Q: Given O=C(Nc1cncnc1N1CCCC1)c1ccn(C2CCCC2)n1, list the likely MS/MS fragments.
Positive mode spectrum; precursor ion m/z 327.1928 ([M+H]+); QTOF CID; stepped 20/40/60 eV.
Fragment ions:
327.1937	100
259.1302	2
191.0934	36
165.1143	3
163.0880	14
149.0465	14
137.0467	4
122.0357	3
95.0246	21
69.0450	13
CCS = 181.4
